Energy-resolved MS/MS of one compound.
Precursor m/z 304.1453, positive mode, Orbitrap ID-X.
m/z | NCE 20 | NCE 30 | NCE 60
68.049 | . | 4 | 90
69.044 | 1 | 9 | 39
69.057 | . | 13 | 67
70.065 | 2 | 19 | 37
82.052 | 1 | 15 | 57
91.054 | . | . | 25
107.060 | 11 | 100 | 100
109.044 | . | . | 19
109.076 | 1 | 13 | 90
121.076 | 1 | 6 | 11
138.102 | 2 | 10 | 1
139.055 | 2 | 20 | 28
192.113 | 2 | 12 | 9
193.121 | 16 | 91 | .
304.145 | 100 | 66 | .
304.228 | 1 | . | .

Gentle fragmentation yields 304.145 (C16H19FN3O2+) as the main ion, while stronger fragmentation makes 107.060 (C6H7N2+) the main ion.
1. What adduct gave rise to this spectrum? [M+H]+
2. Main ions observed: 193.121 C10H15N3O+, 192.113 C10H14N3O+, 139.055 C8H8FO+, 121.076 C7H9N2+, 109.076 C6H9N2+, 109.044 C7H6F+, 107.060 C6H7N2+, 91.054 C7H7+
3. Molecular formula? C16H18FN3O2
4. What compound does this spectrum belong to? 2-(2-fluorophenoxy)-1-{3-[(1H-imidazol-1-yl)methyl]azetidin-1-yl}propan-1-one
5. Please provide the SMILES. c1(F)ccccc1OC(C)C(=O)N1CC(Cn2ccnc2)C1
